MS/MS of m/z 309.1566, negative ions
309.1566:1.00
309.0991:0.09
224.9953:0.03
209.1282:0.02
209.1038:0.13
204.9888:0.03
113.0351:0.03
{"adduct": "[M-H]-", "formula": "C14H22N4O4", "groups": "ester, amide, pyrrolidine", "smiles": "CCCOCC(=O)N1CCCC1c1n[nH]nc1C(=O)OCC", "instrument": "Orbitrap ID-X", "collision_energy": "NCE 20"}
